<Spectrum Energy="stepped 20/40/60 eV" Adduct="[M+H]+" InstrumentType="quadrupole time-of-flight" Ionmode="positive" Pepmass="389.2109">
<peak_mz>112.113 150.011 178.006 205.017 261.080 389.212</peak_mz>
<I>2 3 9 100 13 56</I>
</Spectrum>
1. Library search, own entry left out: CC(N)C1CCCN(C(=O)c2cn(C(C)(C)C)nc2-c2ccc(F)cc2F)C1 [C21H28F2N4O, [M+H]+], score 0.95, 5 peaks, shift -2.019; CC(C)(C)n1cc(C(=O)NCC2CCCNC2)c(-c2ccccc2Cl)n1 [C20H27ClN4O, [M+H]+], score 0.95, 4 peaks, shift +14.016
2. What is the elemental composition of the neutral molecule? C21H29ClN4O
3. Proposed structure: CC(C)(C)n1cc(C(=O)NCCC2CCCNC2)c(-c2ccccc2Cl)n1
